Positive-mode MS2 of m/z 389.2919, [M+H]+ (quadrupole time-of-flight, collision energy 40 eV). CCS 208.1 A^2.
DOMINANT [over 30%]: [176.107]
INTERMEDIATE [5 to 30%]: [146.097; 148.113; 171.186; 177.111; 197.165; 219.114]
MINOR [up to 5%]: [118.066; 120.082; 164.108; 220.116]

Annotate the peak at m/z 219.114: C12H15N2O2+
From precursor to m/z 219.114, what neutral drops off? C10H22N2
Formula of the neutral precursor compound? C22H36N4O2
Annotated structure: CC(C)(C)CCN1CCN(C(=O)NCc2ccccc2N2CCOCC2)CC1
Which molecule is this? 4-(3,3-dimethylbutyl)-N-{[2-(morpholin-4-yl)phenyl]methyl}piperazine-1-carboxamide
